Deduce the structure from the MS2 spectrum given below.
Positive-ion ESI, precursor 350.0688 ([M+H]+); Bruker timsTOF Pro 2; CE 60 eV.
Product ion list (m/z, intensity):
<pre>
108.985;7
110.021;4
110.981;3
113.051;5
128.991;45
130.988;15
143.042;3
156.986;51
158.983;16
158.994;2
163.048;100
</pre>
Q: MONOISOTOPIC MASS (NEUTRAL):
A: 349.0605
Q: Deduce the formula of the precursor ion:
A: C14H13ClF4N3O+
Q: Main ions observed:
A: 163.048 C6H6F3N2+, 156.986 C7H3ClFO+, 128.991 C6H3ClF+
Q: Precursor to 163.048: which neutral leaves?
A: C8H7ClFNO
Q: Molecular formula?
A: C14H12ClF4N3O
Q: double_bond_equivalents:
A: 8
Q: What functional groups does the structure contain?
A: amide, benzene ring, imidazole, trifluoromethyl, aryl fluoride, aryl chloride
Q: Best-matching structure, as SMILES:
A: CN(Cc1nccn1CC(F)(F)F)C(=O)c1cc(Cl)ccc1F
